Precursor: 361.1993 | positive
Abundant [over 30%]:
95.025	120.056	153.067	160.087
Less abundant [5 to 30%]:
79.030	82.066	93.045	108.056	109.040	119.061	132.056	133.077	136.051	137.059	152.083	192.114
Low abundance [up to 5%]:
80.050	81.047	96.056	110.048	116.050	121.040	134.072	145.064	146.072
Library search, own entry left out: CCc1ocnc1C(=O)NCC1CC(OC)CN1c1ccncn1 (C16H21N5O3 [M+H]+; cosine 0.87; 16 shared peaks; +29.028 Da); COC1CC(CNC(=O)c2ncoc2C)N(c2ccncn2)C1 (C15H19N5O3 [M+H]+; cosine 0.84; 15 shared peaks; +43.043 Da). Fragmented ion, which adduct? [M+H]+. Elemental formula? C17H24N6O3. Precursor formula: C17H25N6O3+. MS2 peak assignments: 192.114 C10H14N3O+, 160.087 C9H10N3+, 153.067 C7H9N2O2+, 132.056 C7H6N3+, 120.056 C6H6N3+, 108.056 C5H6N3+, 95.025 C4H3N2O+, 82.066 C5H8N+. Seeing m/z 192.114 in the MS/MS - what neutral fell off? C7H11N3O2. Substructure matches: amide, methoxy, pyrrolidine, pyrazole, pyrimidine. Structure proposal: COCCn1ccc(C(=O)NCC2CC(OC)CN2c2ccncn2)n1. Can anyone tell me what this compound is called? N-{[(2S,4S)-4-methoxy-1-(pyrimidin-4-yl)pyrrolidin-2-yl]methyl}-1-(2-methoxyethyl)-1H-pyrazole-3-carboxamide. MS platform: Bruker timsTOF Pro 2. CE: 60 eV. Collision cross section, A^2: 188.7.
